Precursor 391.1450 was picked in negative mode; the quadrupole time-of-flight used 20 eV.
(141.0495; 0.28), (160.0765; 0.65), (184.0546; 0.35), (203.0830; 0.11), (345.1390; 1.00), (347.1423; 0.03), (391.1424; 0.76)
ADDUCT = [M+HCOO]-
NEUTRAL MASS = 346.1463
FORMULA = C17H22N4O2S
NEUTRAL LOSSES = CH2O2 (formic acid from the adduct) to 345.1390
SMILES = CNC(=O)c1cccc(CCNC(=O)NC(C)c2csc(C)n2)c1
